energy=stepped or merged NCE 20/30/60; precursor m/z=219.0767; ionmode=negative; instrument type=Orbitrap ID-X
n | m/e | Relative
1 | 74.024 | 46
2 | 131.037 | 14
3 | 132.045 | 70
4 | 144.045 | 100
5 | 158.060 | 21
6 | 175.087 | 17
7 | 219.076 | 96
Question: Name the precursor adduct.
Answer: [M-H]-
Question: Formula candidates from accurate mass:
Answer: C6H13ClN6O (+0.2 ppm), C6H12F4N2O2 (+2.2 ppm), C11H12N2O3 (-3.7 ppm), C11H15ClF2 (+4.3 ppm); 5 CHNOPSFCl formulas within 5 ppm
Question: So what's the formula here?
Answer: C11H12N2O3
Question: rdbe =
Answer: 7
Question: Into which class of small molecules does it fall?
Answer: Indoles and derivatives / Tryptamines and derivatives
Question: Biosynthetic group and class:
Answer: Amino acids and Peptides / Small peptides
Question: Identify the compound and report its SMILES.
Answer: NC(Cc1c[nH]c2ccc(O)cc12)C(=O)O
Question: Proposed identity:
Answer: 5-hydroxy-L-tryptophan
Question: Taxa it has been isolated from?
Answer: Homo sapiens
